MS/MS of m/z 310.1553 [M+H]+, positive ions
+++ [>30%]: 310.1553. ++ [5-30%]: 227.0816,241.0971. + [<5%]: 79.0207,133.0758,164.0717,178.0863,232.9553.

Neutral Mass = 309.1477
Candidate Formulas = C9H21FN7O2P (+0.6 ppm), C18H19N3O2 (+1.0 ppm), C15H23ClF3N (+2.9 ppm); 15 CHNOPSFCl formulas within 5 ppm
Formula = C18H19N3O2
Fragments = 133.0758 C8H9N2+
Name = 5-ethoxy-2-{[(1-ethyl-1H-benzimidazol-2-yl)imino]methyl}phenol
Smiles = CCOc1ccc(C=Nc2nc3ccccc3n2CC)c(O)c1
Instrument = Orbitrap ID-X
Collision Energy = NCE 20%
